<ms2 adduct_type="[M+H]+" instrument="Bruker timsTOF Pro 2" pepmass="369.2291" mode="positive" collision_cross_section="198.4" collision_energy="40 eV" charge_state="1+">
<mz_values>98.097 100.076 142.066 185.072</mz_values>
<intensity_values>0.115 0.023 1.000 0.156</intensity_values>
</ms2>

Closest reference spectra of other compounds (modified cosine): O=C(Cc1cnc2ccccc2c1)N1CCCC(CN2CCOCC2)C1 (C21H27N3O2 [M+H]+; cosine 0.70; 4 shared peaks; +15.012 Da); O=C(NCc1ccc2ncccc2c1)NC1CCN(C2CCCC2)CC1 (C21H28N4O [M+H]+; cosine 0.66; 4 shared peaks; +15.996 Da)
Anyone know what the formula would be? C21H28N4O2
Substructure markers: 100.076 = methylene-morpholinium
Which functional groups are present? tertiary amine; urea; benzene ring; pyridine; piperidine; morpholine
Best-matching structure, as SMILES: O=C(NCc1cccc2cccnc12)N1CCC(CN2CCOCC2)CC1
